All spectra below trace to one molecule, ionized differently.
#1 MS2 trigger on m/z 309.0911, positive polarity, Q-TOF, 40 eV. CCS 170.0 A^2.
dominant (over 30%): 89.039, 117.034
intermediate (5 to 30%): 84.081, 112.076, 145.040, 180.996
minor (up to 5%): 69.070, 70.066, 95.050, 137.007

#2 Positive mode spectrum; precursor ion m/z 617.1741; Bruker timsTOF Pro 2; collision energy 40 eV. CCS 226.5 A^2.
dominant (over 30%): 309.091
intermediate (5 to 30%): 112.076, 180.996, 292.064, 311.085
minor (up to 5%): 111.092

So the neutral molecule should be 308.0838 from 309.0911 as [M+H]+; 308.0834 from 617.1741 as [2M+H]+.
FORMULA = C14H16N2O4S
FRAGMENTS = from the [2M+H]+ precursor, 309.091 C14H17N2O4S+; 292.064 C14H14NO4S+; 180.996 C8H5O3S+; 112.076 C6H10NO+; 111.092 C6H11N2+
SMILES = CC1NC(=O)CCC1NS(=O)(=O)c1cccc2ccoc12
NAME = N-(2-methyl-6-oxopiperidin-3-yl)-1-benzofuran-7-sulfonamide
